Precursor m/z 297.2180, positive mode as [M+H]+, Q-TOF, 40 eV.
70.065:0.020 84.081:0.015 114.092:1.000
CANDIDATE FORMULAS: C13H29FN2O4 (-1.4 ppm), C16H28N2O3 (+2.5 ppm), C14H30F2N2S (+3.2 ppm), C9H25FN8O2 (+7.7 ppm), C11H26F2N6O (-9.8 ppm); 11 CHNOPSFCl formulas within 10 ppm
FORMULA: C16H28N2O3
SMILES: CC(C(=O)N1CCOC2(CCCCC2)C1)N1CCOCC1
